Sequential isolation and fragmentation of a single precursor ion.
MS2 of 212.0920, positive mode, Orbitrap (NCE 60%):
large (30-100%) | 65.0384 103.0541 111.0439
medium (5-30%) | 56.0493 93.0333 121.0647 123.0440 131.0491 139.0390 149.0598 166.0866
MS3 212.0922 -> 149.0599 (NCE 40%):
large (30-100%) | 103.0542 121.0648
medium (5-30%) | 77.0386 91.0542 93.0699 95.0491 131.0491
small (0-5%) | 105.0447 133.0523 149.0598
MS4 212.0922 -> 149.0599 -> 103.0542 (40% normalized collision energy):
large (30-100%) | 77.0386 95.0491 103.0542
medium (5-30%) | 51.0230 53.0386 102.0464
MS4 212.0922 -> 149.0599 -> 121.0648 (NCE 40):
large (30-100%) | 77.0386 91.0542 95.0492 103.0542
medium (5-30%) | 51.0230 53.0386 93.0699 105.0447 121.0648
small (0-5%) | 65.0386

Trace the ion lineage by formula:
C10H14NO4+ -(CH5NO2)-> C9H9O2+ -(CH2O2)-> C8H7+
C10H14NO4+ -(CH5NO2)-> C9H9O2+ -(CO)-> C8H9O+
So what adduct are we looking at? [M+H]+. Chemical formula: C10H13NO4. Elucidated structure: CC(N)(Cc1ccc(O)c(O)c1)C(=O)O. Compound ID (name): methyldopa.
